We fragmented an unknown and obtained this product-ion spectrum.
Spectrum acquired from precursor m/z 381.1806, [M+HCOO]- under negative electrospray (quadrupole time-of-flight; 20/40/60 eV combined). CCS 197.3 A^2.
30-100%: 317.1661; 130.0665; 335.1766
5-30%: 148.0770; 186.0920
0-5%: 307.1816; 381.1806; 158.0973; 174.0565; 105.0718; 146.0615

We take [M+HCOO]-, so the intact neutral weighs 381.1806 - 44.9982 = 336.1824 Da.
Formula: C21H24N2O2, -4.1 ppm, RDBE 11 (one of 29 candidates at 10 ppm).
Key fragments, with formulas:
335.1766 C21H23N2O2-, loss of formic acid from the adduct (CH2O2)
317.1661 C21H21N2O-, loss of CH4O3
307.1816 C20H23N2O-, loss of C2H2O3
186.0920 C12H12NO-, loss of C10H13NO3
158.0973 C11H12N-, loss of C11H13NO4
148.0770 C9H10NO-, loss of C13H15NO3
130.0665 C9H8N-, loss of C13H17NO4
Proposed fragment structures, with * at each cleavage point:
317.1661 *C1Cc2ccccc2C1NC(=O)NC1CCCc2ccc(C)cc21
307.1816 *Cc1ccccc1C(*)NC(=O)NC1CCCc2ccc(C)cc21
186.0920 *C(=O)NC1CCCc2ccc(C)cc21
158.0973 *NC1CCCc2ccc(C)cc21
Solution: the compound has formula C21H24N2O2 and SMILES Cc1ccc2c(c1)C(NC(=O)NC1c3ccccc3CC1O)CCC2.
Without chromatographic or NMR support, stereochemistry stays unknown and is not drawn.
